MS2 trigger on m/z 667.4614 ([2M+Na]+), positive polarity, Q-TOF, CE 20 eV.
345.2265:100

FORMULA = C17H30N4O2
PRECURSOR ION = C34H60N8NaO4+
FRAGMENTS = 345.2265 C17H30N4NaO2+
